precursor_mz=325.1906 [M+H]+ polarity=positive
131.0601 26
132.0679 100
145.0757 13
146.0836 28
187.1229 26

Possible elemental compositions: C17H28ClF3 (+0.5 ppm), C12H28N4O4S (+0.6 ppm), C20H24N2O2 (-1.4 ppm), C15H24F4N2O (+2.6 ppm); 14 CHNOPSFCl formulas within 5 ppm. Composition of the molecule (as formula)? C20H24N2O2. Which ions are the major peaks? 187.1229 C12H15N2+; 146.0836 C9H10N2+; 145.0757 C9H9N2+; 132.0679 C8H8N2+; 131.0601 C8H7N2+. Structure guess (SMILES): CCC(C)Cn1c(COc2ccc(OC)cc2)nc2ccccc21. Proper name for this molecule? 2-[(4-methoxyphenoxy)methyl]-1-(2-methylbutyl)-1H-benzimidazole. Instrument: Orbitrap ID-X. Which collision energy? 60% (normalized).
